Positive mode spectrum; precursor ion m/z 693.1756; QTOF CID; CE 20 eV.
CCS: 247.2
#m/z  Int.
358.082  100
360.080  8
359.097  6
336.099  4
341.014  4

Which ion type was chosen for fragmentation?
[2M+Na]+
So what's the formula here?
C15H17N3O4S
